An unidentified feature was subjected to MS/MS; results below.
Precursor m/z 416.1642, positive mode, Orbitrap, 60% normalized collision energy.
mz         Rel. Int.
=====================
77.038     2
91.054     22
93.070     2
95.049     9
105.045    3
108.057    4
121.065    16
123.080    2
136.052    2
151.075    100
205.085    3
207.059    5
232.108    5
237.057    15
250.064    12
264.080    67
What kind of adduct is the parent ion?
[M+H]+
What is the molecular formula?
C21H25N3O4S
Structure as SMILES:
c1(=O)n(C)c(=O)c2c(SCc3cc(OC)cc(OC)c3)c(CCC)cnc2n1C
